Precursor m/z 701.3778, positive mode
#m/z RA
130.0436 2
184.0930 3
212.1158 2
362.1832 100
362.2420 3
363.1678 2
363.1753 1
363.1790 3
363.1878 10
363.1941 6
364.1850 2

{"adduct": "[2M+Na]+", "formula": "C20H25N3O2", "fragments": "362.1832 C20H25N3NaO2+", "smiles": "Cc1ccc(OCC(=O)N(C)C2CCN(c3ccccn3)CC2)cc1", "instrument": "Bruker timsTOF Pro 2", "collision_energy": "60 eV", "ccs": "284.5"}
